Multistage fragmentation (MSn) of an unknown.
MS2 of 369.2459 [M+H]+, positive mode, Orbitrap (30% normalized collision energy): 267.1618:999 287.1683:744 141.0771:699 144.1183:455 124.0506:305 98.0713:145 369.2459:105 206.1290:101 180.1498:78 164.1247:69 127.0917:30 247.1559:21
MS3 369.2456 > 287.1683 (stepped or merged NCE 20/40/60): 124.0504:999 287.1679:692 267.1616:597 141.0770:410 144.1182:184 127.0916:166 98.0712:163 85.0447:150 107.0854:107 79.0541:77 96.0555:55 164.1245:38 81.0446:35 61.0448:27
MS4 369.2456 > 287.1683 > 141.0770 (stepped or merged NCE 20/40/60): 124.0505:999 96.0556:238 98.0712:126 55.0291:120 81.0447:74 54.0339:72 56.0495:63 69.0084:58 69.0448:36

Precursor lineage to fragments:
C19H31F2N4O+ -(C6H10)-> C13H21F2N4O+ -(C8H12F2)-> C5H9N4O+
{"formula": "C19H30F2N4O", "smiles": "Cc1cn(C2CCCCC2)nc1NC(=O)NC(C)C1CCC(F)(F)CC1"}
